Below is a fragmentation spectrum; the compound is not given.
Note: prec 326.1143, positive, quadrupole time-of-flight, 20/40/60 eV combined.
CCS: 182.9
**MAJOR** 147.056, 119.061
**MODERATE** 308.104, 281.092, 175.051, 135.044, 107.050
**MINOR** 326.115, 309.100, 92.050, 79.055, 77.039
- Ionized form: [M+H]+
- Elemental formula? C17H15N3O4
- 2D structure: C(=O)(O)c1ccc(CNC(=O)Cn2c(=O)[nH]c3ccccc32)cc1
- Name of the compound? 4-{[2-(2-oxo-2,3-dihydro-1H-1,3-benzodiazol-1-yl)acetamido]methyl}benzoic acid
